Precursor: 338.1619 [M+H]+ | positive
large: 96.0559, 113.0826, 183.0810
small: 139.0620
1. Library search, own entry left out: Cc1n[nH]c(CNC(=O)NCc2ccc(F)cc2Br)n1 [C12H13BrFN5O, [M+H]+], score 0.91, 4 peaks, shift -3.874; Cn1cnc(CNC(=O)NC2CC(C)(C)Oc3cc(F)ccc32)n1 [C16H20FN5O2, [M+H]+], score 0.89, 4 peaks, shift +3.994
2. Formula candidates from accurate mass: C15H28FNO2S2 (+0.2 ppm), C9H21FN9O2P (+1.9 ppm), C18H19N5O2 (+2.2 ppm), C14H24FNO7 (+2.8 ppm), C14H25ClFN3O3 (-6.6 ppm); 37 CHNOPSFCl formulas within 10 ppm
3. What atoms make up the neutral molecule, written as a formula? C18H19N5O2
4. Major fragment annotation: 183.0810 C13H11O+, 113.0826 C4H9N4+, 96.0559 C4H6N3+
5. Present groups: urea; benzene ring
6. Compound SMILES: CC(NC(=O)NCc1ccc(Oc2ccccc2)cc1)c1nc[nH]n1
7. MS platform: Bruker timsTOF Pro 2
8. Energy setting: 20 eV
9. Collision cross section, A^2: 185.3
